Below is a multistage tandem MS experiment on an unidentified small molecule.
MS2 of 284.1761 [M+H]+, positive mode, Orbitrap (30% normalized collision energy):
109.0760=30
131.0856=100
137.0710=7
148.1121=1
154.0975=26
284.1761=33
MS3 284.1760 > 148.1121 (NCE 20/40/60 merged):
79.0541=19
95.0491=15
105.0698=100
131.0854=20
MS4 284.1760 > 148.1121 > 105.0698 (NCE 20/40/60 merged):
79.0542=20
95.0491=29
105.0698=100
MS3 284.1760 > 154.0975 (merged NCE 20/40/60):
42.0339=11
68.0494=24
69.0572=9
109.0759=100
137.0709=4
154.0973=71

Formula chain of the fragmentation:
C17H22N3O+ -(C7H8N2O)-> C10H14N+ -(C2H5N)-> C8H9+
C17H22N3O+ -(C10H10)-> C7H12N3O+
formula: C17H21N3O
smiles: Cc1ccc2c(c1)CCC2NC(=O)Cc1c(C)n[nH]c1C
